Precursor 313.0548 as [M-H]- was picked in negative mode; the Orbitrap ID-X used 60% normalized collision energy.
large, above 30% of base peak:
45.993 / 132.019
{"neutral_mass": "314.0627", "candidate_formulas": "C10H14N6O2S2 (+0.4 ppm), C11H20Cl2N2O2S (-0.6 ppm), C15H8F2N4O2 (+1.7 ppm), C12H9F3N4O3 (-1.9 ppm), C19H16Cl2 (-2.6 ppm); 34 CHNOPSFCl formulas within 5 ppm", "formula": "C12H9F3N4O3", "smiles": "Cn1ccc(NC(=O)c2ccc(C(F)(F)F)cc2[N+](=O)[O-])n1", "name": "N-(1-methyl-1H-pyrazol-3-yl)-2-nitro-4-(trifluoromethyl)benzamide"}
